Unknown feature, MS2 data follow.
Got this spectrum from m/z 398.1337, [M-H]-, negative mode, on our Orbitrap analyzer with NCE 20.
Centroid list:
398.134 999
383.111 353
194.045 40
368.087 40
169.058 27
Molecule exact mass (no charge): 399.1406
Precursor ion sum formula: C18H19F3N3O4-
Formula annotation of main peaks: 383.111 C17H16F3N3O4-; 368.087 C16H13F3N3O4-; 194.045 C9H8NO4-
Suggest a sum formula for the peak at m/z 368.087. C16H13F3N3O4-
Losses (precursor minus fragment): CH3 (a methyl radical) to 383.111
Deduce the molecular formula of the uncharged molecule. C18H20F3N3O4
IHD? 9
Please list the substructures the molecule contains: amide; methoxy; benzene ring; pyrazole; trifluoromethyl
Structure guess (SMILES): COc1cc(NC(=O)Cn2nc(C(F)(F)F)c3c2CCC3)cc(OC)c1OC
Compound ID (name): 2-[3-(trifluoromethyl)-5,6-dihydrocyclopenta[c]pyrazol-1(4H)-yl]-N-(3,4,5-trimethoxyphenyl)acetamide
